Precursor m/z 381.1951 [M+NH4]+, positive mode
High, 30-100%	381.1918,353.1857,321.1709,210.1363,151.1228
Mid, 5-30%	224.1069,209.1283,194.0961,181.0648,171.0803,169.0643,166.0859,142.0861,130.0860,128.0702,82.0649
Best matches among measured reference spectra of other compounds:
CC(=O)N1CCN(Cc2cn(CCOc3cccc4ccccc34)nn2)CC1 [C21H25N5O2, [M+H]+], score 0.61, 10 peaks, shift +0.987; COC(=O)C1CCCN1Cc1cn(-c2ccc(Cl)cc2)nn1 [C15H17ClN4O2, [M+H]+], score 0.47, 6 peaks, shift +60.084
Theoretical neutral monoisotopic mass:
363.1617
Formula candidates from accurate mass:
C18H25N3O3S (-1.1 ppm), C19H18FN7 (+1.4 ppm), C12H28Cl2FN5O2 (+2.4 ppm), C14H28ClF2NO5 (-3.1 ppm); 34 CHNOPSFCl formulas within 5 ppm
What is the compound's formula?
C18H25N3O3S
What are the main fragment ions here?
82.0649 C5H8N+
Q: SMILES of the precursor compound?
Cc1ccccc1-n1ncc(C(=O)N(C)CC(C)(C)S(C)(=O)=O)c1C
MS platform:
Orbitrap ID-X
CE:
20% (normalized)
